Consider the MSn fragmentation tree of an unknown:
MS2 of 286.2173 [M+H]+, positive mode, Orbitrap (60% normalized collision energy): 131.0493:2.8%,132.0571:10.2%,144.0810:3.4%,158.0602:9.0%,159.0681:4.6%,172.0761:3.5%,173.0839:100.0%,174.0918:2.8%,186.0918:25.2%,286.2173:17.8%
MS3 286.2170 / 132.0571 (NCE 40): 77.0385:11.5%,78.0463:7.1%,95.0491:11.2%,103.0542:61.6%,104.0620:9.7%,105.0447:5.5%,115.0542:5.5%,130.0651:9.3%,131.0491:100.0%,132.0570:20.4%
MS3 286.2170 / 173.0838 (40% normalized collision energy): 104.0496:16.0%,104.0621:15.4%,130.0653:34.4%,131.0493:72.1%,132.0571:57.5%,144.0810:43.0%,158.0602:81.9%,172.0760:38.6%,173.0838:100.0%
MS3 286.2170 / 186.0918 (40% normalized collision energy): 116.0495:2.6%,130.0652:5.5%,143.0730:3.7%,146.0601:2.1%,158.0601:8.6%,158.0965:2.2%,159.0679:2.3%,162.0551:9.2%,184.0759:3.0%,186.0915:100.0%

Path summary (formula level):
C19H28NO+, minus C8H17 gives C11H11NO+
C19H28NO+, minus C7H16 gives C12H12NO+
formula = C19H27NO
smiles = CCCCCCCCCc1cc(=O)c2ccccc2n1C
name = 1-Methyl-2-nonylquinolin-4(1H)-one
